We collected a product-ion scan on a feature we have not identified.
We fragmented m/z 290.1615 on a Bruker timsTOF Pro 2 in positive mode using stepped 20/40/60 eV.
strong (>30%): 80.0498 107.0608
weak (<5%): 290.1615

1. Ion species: [M+H]+
2. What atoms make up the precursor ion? C14H20N5O2+
3. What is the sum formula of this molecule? C14H19N5O2
4. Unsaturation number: 8
5. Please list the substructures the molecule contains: tertiary amine; pyridine; morpholine
6. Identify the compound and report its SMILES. C(c1cccnc1N)N1CC(C)OC(c2nc(C)no2)C1
